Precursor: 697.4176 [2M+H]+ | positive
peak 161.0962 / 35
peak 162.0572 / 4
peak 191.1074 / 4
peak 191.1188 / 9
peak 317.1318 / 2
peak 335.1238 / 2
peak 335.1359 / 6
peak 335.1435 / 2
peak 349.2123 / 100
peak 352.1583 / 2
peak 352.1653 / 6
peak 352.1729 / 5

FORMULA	C19H28N2O4
FRAGMENTS	349.2123 C19H29N2O4+; 161.0962 C11H13O+
SMILES	CN(CC(=O)O)CC1CN(C(=O)c2ccccc2C(C)(C)C)CCO1
NAME	2-({[4-(2-tert-butylbenzoyl)morpholin-2-yl]methyl}(methyl)amino)acetic acid
INSTRUMENT	Bruker timsTOF Pro 2
COLLISION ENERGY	20/40/60 eV combined
CCS	260.4
